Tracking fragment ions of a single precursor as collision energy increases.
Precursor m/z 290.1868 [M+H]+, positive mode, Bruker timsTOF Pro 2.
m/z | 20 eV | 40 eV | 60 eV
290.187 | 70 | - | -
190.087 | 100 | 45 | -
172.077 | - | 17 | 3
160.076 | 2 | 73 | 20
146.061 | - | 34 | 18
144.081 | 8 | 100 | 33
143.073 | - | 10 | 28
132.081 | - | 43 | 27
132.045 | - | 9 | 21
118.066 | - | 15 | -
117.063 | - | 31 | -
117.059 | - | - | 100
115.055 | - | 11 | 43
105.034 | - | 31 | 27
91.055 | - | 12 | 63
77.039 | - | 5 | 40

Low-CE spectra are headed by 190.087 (C11H12NO2+); high-CE spectra are headed by 117.059 (C8H7N+).
{"fragments": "190.087 C11H12NO2+; 172.077 C11H10NO+; 160.076 C10H10NO+; 146.061 C9H8NO+; 144.081 C10H10N+; 143.073 C10H9N+; 132.081 C9H10N+; 132.045 C8H6NO+", "formula": "C16H23N3O2", "smiles": "NC1CCCN(C(=O)c2ccccc2N2CCOCC2)C1"}
